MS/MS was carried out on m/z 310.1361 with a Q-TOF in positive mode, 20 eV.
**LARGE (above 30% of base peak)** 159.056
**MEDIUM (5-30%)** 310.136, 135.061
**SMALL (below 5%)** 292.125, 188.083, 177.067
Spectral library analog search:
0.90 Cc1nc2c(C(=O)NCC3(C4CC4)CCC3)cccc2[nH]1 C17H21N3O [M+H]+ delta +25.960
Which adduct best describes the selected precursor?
[M+H]+
Formula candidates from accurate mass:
C18H16FN3O (+3.5 ppm), C14H22ClF2NO2 (-6.1 ppm), C9H20ClN7O3 (-9.0 ppm); 33 CHNOPSFCl formulas within 10 ppm
Formula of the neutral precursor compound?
C18H16FN3O
Identify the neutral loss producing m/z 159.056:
C9H10FN
Structure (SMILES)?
Cc1nc2c(C(=O)NC3CC3c3ccc(F)cc3)cccc2[nH]1
